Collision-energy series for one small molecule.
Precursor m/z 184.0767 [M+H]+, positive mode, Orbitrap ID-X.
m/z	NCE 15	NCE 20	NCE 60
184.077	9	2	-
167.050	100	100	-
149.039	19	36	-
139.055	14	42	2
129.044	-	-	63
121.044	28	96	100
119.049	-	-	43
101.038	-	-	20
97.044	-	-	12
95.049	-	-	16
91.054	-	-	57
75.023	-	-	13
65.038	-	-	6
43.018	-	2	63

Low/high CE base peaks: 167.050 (C9H8FO2+) / 121.044 (C8H6F+).
- Identify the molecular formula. C9H10FNO2
- In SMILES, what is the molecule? CC(N)(C(=O)O)c1ccccc1F
